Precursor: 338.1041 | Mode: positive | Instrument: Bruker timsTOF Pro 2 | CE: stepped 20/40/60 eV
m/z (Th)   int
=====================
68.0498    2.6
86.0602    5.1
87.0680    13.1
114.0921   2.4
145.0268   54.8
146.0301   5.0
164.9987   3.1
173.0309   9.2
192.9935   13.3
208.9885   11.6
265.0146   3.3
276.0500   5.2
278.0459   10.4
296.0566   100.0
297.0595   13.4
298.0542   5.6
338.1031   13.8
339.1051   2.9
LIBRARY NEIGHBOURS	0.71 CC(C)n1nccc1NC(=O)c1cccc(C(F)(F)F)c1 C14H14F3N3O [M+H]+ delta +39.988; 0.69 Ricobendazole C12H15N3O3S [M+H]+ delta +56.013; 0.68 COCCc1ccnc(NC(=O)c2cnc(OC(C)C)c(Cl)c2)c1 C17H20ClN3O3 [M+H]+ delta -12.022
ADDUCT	[M+H]+
NEUTRAL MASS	337.0959
FORMULA	C14H18F3NO3S
FRAGMENTS	296.0566 C11H13F3NO3S+, 192.9935 C7H4F3OS+, 145.0268 C7H4F3+
GROUPS	amide; sulfone; benzene ring; trifluoromethyl
SMILES	CC(C)N(C)C(=O)C(C)S(=O)(=O)c1cccc(C(F)(F)F)c1
